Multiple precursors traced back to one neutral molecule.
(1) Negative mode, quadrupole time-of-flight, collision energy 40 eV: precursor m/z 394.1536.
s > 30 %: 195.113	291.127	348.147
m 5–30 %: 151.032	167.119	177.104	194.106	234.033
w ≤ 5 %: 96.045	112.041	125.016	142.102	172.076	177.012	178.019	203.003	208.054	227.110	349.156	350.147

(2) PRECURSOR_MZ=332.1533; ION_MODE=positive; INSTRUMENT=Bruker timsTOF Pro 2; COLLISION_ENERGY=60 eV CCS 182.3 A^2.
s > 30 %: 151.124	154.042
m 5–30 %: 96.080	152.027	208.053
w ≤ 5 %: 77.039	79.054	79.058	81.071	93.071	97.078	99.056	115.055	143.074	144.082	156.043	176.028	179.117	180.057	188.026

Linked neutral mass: 349.1554 from 394.1536 as [M+HCOO]-, 349.1566 from 332.1533 as [M+H-H2O]+
1. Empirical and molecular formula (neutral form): C18H24ClN3O2
2. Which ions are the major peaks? from the [M+H-H2O]+ precursor, 208.053 C11H11ClNO+; 154.042 C8H9ClN+; 152.027 C8H7ClN+; 151.124 C9H15N2+; 96.080 C6H10N+
3. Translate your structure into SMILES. CN1C(=O)CC(C(=O)NC2CCCC2CN)C1c1cccc(Cl)c1
4. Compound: N-[2-(aminomethyl)cyclopentyl]-2-(3-chlorophenyl)-1-methyl-5-oxopyrrolidine-3-carboxamide
